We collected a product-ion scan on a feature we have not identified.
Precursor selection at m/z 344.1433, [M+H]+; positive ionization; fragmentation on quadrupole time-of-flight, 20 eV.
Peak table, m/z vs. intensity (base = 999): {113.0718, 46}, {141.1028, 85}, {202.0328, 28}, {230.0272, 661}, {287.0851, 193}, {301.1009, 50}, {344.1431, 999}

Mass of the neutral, [M+H]+ basis: 344.1433 - 1.0073 = 343.1360 Da
59 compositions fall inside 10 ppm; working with C18H21N3O2S (+1.7 ppm; RDBE 10).
Identify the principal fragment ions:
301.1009 C16H17N2O2S+, loss of C2H5N
287.0851 C15H15N2O2S+, loss of C3H7N
230.0272 C12H8NO2S+, loss of C6H14N2
141.1028 C7H13N2O+, loss of C11H9NOS
113.0718 C5H9N2O+, loss of C13H13NOS
Substructure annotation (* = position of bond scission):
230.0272 *C(=O)c1cnc(-c2ccc3c(c2)CCO3)s1
141.1028 *C(=O)N1CCCN(C)CC1
On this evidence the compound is 1-[2-(2,3-dihydro-1-benzofuran-5-yl)-1,3-thiazole-5-carbonyl]-4-methyl-1,4-diazepane (C18H21N3O2S), SMILES C(=O)(c1cnc(-c2ccc3c(c2)CCO3)s1)N1CCCN(C)CC1.
